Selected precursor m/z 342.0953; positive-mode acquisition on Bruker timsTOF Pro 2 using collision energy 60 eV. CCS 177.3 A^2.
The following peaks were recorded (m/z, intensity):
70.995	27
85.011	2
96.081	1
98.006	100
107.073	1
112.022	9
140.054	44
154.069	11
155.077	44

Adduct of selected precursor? [M+H]+
What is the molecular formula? C14H19N3O3S2
Proposed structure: CC(C)(C)c1nc(CS(=O)(=O)Cc2noc(C3CC3)n2)cs1
